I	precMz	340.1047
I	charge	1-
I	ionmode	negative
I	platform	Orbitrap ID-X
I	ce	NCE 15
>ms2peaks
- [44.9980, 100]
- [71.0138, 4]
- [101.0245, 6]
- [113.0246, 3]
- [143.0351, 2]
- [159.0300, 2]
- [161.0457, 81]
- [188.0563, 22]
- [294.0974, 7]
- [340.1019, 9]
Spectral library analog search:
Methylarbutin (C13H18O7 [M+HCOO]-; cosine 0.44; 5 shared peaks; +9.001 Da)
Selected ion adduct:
[M+HCOO]-
Which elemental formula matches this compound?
C14H17NO6
Annotated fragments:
188.0563 C7H10NO5-; 161.0457 C6H9O5-; 44.9980 CHO2-
Class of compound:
Organooxygen compounds / Carbohydrates and carbohydrate conjugates
NP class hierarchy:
Amino acids and Peptides > Amino acid glycosides > Cyanogenic glycosides
Record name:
Prulaurasin
Structure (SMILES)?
N#CC(OC1OC(CO)C(O)C(O)C1O)c1ccccc1
Taxonomic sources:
Passiflora edulis, Sambucus nigra, Perilla frutescens, Prunus serotina and others
